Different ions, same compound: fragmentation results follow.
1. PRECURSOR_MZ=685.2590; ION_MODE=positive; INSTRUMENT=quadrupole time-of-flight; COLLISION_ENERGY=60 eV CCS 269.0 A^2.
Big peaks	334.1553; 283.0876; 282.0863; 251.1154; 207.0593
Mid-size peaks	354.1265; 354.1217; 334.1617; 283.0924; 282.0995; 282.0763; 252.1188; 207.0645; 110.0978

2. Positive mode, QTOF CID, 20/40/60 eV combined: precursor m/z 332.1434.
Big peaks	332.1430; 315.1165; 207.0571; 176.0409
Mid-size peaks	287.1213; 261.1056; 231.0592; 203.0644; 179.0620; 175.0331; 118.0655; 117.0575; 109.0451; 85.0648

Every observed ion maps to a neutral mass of 331.1349 from 685.2590 as [2M+Na]+; 331.1361 from 332.1434 as [M+H]+.
{"formula": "C17H21N3O2S", "fragments": "from the [2M+Na]+ precursor, 283.0876 C14H16N2NaOS+, 251.1154 C14H16N2NaO+", "smiles": "CC(Sc1ncc(-c2ccccc2)n1CC1CCCO1)C(N)=O"}
